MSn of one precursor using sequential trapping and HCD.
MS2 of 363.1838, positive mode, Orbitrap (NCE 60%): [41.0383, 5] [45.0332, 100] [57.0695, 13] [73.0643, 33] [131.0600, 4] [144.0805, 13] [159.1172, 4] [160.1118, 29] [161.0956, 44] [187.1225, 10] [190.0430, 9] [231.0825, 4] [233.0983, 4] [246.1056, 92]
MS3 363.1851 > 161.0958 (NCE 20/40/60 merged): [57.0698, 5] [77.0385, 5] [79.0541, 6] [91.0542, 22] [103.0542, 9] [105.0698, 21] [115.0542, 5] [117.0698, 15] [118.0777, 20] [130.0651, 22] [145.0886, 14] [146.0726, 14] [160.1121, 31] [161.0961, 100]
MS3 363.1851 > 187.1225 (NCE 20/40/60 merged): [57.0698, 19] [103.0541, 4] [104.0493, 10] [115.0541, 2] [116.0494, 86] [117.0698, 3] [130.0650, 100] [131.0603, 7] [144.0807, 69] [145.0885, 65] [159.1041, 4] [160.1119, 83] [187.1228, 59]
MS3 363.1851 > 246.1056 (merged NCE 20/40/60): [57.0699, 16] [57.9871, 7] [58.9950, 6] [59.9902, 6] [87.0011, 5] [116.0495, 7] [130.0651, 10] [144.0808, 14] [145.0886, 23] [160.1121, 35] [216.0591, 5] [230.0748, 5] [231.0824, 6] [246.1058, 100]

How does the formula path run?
C18H27N4O2S+ -(C5H11NO2)-> C13H16N3S+
{"adduct": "[M+H]+", "formula": "C18H26N4O2S", "smiles": "COCCCn1c(SCC(N)=O)nnc1-c1ccc(C(C)(C)C)cc1"}
